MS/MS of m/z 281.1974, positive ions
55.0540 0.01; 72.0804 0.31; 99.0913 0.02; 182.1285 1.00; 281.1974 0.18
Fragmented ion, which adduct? [M+H]+
Candidate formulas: C14H24N4O2 (+0.7 ppm), C11H25FN4O3 (-3.4 ppm), C9H25ClN8 (+3.8 ppm)
Neutral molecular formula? C14H24N4O2
Fragmentation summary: 182.1285 C9H16N3O+, 72.0804 C4H10N+
Which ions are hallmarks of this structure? 72.0804 = valine immonium
SMILES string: Cc1cc(CN2CCN(C(=O)C(N)C(C)C)CC2)on1
Which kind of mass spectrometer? Orbitrap ID-X
Which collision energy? NCE 20%
